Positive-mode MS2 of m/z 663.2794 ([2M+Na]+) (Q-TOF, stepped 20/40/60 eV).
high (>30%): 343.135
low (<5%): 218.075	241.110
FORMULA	C16H18F2N4O
PRECURSOR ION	C32H36F4N8NaO2+
GROUPS	amide, benzene ring, piperidine, aryl fluoride
SMILES	O=C(CCn1ccnn1)N1CCCC(c2cc(F)ccc2F)C1
NAME	1-[3-(2,5-difluorophenyl)piperidin-1-yl]-3-(1H-1,2,3-triazol-1-yl)propan-1-one
